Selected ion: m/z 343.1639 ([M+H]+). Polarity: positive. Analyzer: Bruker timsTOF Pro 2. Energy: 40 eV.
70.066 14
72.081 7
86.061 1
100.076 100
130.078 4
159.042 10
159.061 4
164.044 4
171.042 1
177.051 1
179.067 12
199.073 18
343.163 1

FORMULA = C17H21F3N2O2
DIAGNOSTIC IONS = 100.076 = methylene-morpholinium
GROUPS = amide; tertiary amine; benzene ring; morpholine; trifluoromethyl
SMILES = CN1CCOC(C(=O)NC2CC(c3ccc(C(F)(F)F)cc3)C2)C1
